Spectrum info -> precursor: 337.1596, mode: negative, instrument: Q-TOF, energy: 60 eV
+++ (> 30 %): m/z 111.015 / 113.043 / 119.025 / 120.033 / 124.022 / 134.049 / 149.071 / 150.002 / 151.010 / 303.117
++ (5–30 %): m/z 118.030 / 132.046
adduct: [M-H]-
formula: C17H26N2O3S
groups: amide, thiophene
smiles: CCc1sc(NC(=O)CCCC2CCOCC2)c(C(N)=O)c1C
